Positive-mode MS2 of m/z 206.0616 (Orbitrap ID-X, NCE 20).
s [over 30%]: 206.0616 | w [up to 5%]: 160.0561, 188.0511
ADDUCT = [M+H]+
FORMULA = C11H8FNO2
SMILES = Cc1nc2cc(F)ccc2cc1C(=O)O
